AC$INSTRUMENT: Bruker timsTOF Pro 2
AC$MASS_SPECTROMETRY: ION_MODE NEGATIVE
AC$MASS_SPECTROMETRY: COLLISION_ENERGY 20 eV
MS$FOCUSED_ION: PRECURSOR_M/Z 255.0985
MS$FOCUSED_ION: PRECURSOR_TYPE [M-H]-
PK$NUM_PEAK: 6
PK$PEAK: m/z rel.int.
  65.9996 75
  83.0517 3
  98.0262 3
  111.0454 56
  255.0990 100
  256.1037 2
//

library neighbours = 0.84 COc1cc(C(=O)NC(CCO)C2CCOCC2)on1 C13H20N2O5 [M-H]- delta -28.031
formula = C11H16N2O5
precursor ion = C11H15N2O5-
name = N-[3-(2-hydroxyethyl)oxolan-3-yl]-3-methoxy-1,2-oxazole-5-carboxamide
smiles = COc1cc(C(=O)NC2(CCO)CCOC2)on1
